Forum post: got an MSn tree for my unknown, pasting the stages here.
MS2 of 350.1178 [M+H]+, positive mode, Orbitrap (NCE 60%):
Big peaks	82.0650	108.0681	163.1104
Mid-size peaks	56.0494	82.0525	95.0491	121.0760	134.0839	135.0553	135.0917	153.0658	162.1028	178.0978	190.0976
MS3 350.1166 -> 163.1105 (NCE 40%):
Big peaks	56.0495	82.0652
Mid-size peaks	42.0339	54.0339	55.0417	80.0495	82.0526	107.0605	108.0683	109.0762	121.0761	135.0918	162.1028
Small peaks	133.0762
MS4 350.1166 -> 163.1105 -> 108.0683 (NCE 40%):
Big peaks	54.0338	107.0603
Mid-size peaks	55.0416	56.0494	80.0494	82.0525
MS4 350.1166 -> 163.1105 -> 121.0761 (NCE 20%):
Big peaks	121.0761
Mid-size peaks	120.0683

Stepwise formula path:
C16H20N3O4S+ -(C7H7O4S)-> C9H13N3+ -(C3H5N)-> C6H8N2+
C16H20N3O4S+ -(C7H7O4S)-> C9H13N3+ -(C2H4N)-> C7H9N2+
{"formula": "C16H19N3O4S", "smiles": "Cc1[nH]c(C2CCN(S(=O)(=O)c3ccccc3)CC2)nc1C(=O)O"}
